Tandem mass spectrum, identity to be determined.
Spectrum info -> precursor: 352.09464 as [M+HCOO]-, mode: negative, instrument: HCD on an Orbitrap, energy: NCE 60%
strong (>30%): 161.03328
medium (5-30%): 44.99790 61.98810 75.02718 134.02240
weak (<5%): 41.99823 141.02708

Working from [M+HCOO]-: M = 352.09464 - 44.9982 = 307.0964 Da.
Mass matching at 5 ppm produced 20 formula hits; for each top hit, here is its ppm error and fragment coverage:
C10H13N9OS +0.2 ppm, 98%
C12H16F3N3OS -0.6 ppm, 100%
C8H15FN7O3P +2.1 ppm, 90%
C15H15F2N3S +3.1 ppm, 89%
C9H17N5O5S +4.6 ppm, 100%
Both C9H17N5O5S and C12H16F3N3OS rationalize the MS/MS pattern to the same extent, and the correct formula is C12H16F3N3OS (-0.6 ppm, RDBE 5).
With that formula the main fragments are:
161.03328 C6H4F3N2-, loss of C7H13NO3S
75.02718 C3H7S-, loss of C10H10F3N3O3
Fragment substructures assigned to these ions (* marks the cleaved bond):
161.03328 *Nc1cc(C(F)(F)F)ccn1
75.02718 *SC(C)C
Result: 3-[2-(propan-2-ylsulfanyl)ethyl]-1-[4-(trifluoromethyl)pyridin-2-yl]urea | C12H16F3N3OS | CC(C)SCCNC(=O)Nc1cc(C(F)(F)F)ccn1
